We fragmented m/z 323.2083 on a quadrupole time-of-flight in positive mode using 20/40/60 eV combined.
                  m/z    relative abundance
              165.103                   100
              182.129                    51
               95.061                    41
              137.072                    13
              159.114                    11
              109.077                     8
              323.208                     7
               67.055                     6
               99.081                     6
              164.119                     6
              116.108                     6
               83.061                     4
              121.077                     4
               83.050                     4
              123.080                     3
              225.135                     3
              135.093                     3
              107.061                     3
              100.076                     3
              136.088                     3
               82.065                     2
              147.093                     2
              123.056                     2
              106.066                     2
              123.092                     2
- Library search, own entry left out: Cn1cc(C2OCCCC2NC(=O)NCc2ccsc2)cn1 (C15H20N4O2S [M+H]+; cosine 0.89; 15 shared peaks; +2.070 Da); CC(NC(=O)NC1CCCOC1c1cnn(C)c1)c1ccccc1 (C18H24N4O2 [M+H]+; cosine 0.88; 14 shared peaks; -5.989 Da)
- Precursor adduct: [M+H]+
- Neutral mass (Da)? 322.2005
- Possible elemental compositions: C9H26N10OS (-0.5 ppm), C16H26N4O3 (+1.7 ppm), C14H25F3N4O (+9.2 ppm); 18 CHNOPSFCl formulas within 10 ppm
- Assigned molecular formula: C16H26N4O3
- Best-matching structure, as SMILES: O(C)CC(NC(=O)NC1CCCOC1c1cnn(C)c1)C1CC1
